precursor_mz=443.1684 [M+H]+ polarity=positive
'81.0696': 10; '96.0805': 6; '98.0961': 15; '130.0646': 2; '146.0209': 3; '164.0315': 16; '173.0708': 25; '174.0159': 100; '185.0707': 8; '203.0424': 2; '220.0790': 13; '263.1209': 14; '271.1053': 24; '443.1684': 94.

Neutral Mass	442.1617
Formula	C23H21F3N4O2
Precursor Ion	C23H22F3N4O2+
Fragments	271.1053 C13H14F3N2O+; 185.0707 C11H9N2O+; 174.0159 C7H3F3NO+; 173.0708 C10H9N2O+; 146.0209 C6H3F3N+; 98.0961 C6H12N+; 96.0805 C6H10N+; 81.0696 C6H9+
Groups	amide, benzene ring, pyridine, piperidine, trifluoromethyl
Smiles	O=C(c1ccc(C(F)(F)F)nc1)N1CCC(Cn2nc(-c3ccccc3)ccc2=O)CC1
Instrument	Orbitrap ID-X
Collision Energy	stepped or merged NCE 20/45/60
